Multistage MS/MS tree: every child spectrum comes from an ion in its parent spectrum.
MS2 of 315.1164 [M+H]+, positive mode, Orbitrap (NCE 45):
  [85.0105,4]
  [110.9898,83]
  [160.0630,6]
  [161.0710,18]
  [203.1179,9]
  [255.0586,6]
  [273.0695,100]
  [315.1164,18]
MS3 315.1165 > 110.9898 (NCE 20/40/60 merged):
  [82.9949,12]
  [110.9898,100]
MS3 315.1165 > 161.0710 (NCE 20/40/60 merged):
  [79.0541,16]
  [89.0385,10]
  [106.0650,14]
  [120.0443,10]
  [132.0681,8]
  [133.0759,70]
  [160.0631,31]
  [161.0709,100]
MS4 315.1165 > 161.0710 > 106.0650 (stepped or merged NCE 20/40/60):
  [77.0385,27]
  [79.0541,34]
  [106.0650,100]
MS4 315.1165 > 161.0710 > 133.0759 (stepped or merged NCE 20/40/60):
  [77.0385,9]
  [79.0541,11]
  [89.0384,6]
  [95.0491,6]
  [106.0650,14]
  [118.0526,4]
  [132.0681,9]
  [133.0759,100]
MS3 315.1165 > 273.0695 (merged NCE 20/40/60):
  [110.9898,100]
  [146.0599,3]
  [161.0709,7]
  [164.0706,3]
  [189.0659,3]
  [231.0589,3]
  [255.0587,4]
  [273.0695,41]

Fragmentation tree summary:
C17H19N2O2S+ -(C12H16N2O)-> C5H3OS+
C17H19N2O2S+ -(C8H10OS)-> C9H9N2O+ -(C2HNO)-> C7H8N+
C17H19N2O2S+ -(C8H10OS)-> C9H9N2O+ -(CO)-> C8H9N2+
C17H19N2O2S+ -(C3H6)-> C14H13N2O2S+
formula: C17H18N2O2S
smiles: CCCN1C(=O)CCc2cc(NC(=O)c3cccs3)ccc21
